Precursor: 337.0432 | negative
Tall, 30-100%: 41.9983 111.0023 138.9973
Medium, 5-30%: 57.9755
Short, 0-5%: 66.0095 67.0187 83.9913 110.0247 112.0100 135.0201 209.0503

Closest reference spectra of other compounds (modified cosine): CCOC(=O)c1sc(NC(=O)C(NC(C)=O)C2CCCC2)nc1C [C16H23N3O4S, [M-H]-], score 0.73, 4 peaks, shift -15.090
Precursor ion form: [M-H]-
Formulas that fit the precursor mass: C9H19FO8S2 (-0.2 ppm), C13H14N4O3S2 (-0.8 ppm), C16H10F4N2S (+1.2 ppm); 64 CHNOPSFCl formulas within 5 ppm
Elemental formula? C13H14N4O3S2
Fragment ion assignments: 138.9973 C5H3N2OS-; 111.0023 C4H3N2S-; 110.0247 C5H4NO2-; 57.9755 CNS-; 41.9983 CNO-
Anything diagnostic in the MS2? 41.9983 = cyanate
Enter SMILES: Cc1nc(NC(=S)NC(=O)c2ccco2)sc1C(=O)N(C)C
Which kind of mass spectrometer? Orbitrap ID-X
Energy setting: NCE 60%
